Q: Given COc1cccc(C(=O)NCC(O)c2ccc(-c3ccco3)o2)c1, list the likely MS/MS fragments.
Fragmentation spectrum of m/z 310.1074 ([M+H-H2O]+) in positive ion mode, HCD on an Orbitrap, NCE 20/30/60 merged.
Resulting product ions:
- (77.0387 | 38)
- (79.0543 | 31)
- (92.0259 | 48)
- (95.0494 | 128)
- (107.0494 | 44)
- (125.0600 | 313)
- (135.0437 | 1000)
- (310.1075 | 25)
